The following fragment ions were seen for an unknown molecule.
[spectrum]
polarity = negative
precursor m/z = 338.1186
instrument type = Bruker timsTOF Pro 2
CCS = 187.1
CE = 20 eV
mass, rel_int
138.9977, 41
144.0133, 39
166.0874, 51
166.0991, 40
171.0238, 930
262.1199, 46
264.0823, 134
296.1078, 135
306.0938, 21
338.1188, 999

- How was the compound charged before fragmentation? [M-H]-
- What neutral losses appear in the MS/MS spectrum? C2H2O (ketene) to 296.1078
- Provide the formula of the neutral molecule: C15H21N3O4S
- Structure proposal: C(C)(=O)NC(C(=O)Nc1nc(CC(=O)OC)cs1)C1CCCC1
- Which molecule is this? methyl 2-[2-(2-cyclopentyl-2-acetamidoacetamido)-1,3-thiazol-4-yl]acetate
